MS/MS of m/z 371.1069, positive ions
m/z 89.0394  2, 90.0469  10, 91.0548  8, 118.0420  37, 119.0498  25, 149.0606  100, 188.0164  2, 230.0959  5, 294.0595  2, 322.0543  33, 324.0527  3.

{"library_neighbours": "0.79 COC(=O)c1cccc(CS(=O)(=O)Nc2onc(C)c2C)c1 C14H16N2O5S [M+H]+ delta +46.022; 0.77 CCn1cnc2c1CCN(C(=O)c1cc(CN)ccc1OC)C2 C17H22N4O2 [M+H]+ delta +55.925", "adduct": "[M+NH4]+", "formula": "C19H15NO4S", "fragments": "322.0543 C18H12NO3S+, 149.0606 C9H9O2+, 118.0420 C8H6O+", "groups": "ester; methoxy; aniline nitrogen; sulfonamide; benzene ring", "smiles": "COC(=O)c1cccc(CN2c3cccc4cccc(c34)S2(=O)=O)c1", "instrument": "Bruker timsTOF Pro 2", "collision_energy": "40 eV", "ccs": "187.1"}
